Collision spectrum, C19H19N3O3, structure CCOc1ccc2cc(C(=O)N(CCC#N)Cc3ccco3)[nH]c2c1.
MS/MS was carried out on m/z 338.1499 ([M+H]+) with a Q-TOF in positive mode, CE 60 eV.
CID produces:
strong (>30%): 81.034
medium (5-30%): 105.034 132.045 160.040
weak (<5%): 146.061 160.076 188.071
CCS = 182.1
